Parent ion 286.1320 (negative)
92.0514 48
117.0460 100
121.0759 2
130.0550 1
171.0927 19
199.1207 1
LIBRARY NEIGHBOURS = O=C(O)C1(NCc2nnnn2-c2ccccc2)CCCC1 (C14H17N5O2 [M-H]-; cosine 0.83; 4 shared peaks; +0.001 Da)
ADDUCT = [M-H]-
FORMULA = C14H17N5O2
SMILES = O=C(O)C1CCCCN1Cc1nnnn1-c1ccccc1
INSTRUMENT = Bruker timsTOF Pro 2
COLLISION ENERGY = 40 eV
CCS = 163.9
